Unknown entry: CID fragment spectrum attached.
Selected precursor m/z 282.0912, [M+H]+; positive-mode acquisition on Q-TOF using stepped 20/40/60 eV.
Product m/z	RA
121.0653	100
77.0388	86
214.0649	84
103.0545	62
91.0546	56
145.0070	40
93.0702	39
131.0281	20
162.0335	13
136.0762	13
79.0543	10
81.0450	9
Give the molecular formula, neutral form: C12H15N3O3S
Groups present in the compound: sulfonamide, pyrrolidine, furan, imidazole
Proposed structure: Cn1cnc(S(=O)(=O)N2CCCC2c2ccco2)c1
